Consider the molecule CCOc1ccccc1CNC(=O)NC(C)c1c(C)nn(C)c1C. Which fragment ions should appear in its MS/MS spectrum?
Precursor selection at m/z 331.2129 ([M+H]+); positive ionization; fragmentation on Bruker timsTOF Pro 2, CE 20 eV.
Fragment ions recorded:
{"mz": [111.093, 135.081, 137.108, 180.114, 331.214],
 "intensity": [57, 8, 100, 6, 48],
 "ann": ["C6H11N2+", "C9H11O+", "C8H13N2+", "C9H14N3O+", "C18H27N4O2+"]}
Ion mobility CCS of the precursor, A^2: 180.5
